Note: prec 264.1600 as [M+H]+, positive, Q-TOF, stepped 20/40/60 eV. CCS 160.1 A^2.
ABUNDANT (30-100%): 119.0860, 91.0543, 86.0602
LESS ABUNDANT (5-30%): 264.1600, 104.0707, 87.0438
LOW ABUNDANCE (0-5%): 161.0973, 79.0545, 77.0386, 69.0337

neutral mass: 263.1521
precursor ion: C15H22NO3+
fragments: 119.0860 C9H11+, 104.0707 C4H10NO2+, 87.0438 C4H7O2+, 86.0602 C4H8NO+
formula: C15H21NO3
groups: carboxylic acid; amide; benzene ring
smiles: CC(C)(CC(=O)NCCCC(=O)O)c1ccccc1
